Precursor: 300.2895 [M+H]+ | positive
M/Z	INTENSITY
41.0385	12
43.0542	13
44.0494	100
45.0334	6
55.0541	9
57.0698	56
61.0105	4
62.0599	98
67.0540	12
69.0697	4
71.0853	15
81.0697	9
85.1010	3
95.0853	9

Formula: C18H37NO2
Fragments: 71.0853 C5H11+, 62.0599 C2H8NO+, 57.0698 C4H9+, 44.0494 C2H6N+, 43.0542 C3H7+
Class: Carboximidic acids
Np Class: Fatty acids > Fatty amides
Smiles: CCCCCCCCCCCCCCCC(=O)NCCO
Name: Palmitoylethanolamide
Reported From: Caenorhabditis elegans
Instrument: Orbitrap ID-X
Collision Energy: NCE 60%
